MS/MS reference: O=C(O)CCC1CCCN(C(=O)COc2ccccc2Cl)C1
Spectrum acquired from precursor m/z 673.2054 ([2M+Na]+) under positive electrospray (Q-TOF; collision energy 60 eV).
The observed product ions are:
{"x": [348.097,180.100,178.086,148.075],
 "int": [100,6,10,5],
 "ann": ["C16H20ClNNaO4+","C8H15NNaO2+","C10H12NO2+","C9H10NO+"]}
